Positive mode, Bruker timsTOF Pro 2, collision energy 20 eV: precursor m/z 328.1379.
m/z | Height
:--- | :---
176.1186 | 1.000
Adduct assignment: [M+H]+
Composition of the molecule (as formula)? C14H16F3N5O
Formula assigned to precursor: C14H17F3N5O+
Interpreted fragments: 176.1186 C10H14N3+
Annotated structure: FC(F)(F)Cc1nnc(C2CCCCN2Cc2ncccn2)o1
